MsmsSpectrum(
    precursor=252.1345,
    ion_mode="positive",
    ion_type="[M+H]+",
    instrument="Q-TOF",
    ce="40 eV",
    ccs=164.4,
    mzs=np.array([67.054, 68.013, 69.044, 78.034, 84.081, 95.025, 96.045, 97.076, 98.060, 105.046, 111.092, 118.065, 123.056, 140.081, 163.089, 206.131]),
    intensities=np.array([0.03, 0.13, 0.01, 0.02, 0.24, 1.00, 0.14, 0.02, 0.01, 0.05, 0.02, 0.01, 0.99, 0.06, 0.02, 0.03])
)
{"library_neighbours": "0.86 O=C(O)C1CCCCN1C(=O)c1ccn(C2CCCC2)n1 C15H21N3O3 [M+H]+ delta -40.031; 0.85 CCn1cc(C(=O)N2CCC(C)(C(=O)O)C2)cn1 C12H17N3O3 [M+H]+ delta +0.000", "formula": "C12H17N3O3", "groups": "carboxylic acid, amide, pyrazole", "smiles": "CCn1cc(C(=O)NC2(C(=O)O)CCCC2)cn1", "name": "1-(1-ethyl-1H-pyrazole-4-amido)cyclopentane-1-carboxylic acid"}
